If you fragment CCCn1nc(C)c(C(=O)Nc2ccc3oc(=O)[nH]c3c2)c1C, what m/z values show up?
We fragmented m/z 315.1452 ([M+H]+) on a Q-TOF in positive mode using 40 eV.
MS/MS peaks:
95.0609:7 [C5H7N2+]; 97.0766:100 [C5H9N2+]; 123.0558:100 [C6H7N2O+]; 139.1236:15 [C8H15N2+]; 149.0349:35 [C7H5N2O2+];
151.0507:7 [C7H7N2O2+]; 165.1029:15 [C9H13N2O+]; 273.0983:26 [C13H13N4O3+]
